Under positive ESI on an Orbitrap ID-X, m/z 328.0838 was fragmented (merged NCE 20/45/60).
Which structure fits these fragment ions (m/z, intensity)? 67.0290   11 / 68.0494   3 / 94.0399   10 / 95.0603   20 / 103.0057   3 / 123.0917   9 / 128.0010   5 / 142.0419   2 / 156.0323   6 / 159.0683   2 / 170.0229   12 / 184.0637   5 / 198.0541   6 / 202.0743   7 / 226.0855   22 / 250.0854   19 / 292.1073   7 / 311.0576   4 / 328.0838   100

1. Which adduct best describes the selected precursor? [M+H]+
2. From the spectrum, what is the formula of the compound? C12H15Cl2N7
3. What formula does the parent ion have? C12H16Cl2N7+
4. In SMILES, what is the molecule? CCN(CC)c1cc(Cl)nc(Nc2cc(Cl)nc(N)n2)n1
